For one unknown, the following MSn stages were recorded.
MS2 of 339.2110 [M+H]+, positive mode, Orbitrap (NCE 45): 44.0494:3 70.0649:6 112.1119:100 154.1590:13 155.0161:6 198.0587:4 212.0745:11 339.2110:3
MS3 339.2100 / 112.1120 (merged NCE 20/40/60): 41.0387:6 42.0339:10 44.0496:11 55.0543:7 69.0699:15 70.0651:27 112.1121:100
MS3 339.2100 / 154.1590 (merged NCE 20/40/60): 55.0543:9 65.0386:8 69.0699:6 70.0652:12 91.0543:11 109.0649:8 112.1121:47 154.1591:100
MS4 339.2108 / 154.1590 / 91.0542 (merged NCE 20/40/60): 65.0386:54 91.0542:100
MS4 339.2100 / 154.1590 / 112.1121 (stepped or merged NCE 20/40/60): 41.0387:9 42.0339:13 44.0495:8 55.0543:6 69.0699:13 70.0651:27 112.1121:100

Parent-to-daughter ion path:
C18H31N2O2S+, minus C11H17NO2S gives C7H14N+
C18H31N2O2S+, minus C8H11NO2S gives C10H20N+, minus C3H13N gives C7H7+
C18H31N2O2S+, minus C8H11NO2S gives C10H20N+, minus C3H6 gives C7H14N+
{"formula": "C18H30N2O2S", "smiles": "Cc1cccc(S(=O)(=O)N(C)C(C)CCN2CCC(C)CC2)c1"}
